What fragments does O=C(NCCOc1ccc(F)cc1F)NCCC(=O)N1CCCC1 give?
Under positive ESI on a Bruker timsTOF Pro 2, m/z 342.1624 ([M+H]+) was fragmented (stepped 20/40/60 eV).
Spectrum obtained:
abundant: 169.0978 143.1186 [C7H15N2O+] 126.0921 [C7H12NO+] | less abundant: 174.0732 [C8H10F2NO+] 98.0608 [C5H8NO+] 72.0816 [C4H10N+] 342.1634 [C16H22F2N3O3+] 271.0893 [C12H13F2N2O3+] | low abundance: 114.0921 [C6H12NO+]
CCS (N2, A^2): 177.6
